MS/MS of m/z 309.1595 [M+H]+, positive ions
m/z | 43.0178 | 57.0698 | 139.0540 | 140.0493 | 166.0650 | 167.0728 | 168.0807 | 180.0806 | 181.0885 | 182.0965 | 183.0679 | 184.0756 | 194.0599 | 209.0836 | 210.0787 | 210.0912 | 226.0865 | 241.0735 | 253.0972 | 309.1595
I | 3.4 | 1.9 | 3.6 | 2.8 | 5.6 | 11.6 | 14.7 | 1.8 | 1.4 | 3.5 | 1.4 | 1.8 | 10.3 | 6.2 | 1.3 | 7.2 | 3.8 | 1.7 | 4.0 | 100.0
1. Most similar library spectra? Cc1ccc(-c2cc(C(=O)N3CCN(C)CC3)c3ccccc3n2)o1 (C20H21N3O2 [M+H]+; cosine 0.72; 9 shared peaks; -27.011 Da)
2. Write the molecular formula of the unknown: C19H20N2O2
3. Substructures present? amide; benzene ring; pyridine; furan
4. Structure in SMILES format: c1cc(C)oc1-c1cc(C(=O)NCCCC)c2ccccc2n1
5. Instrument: Orbitrap ID-X, MSn scans merged into one pseudo-MS2
6. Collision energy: stepped or merged NCE 20/40/60
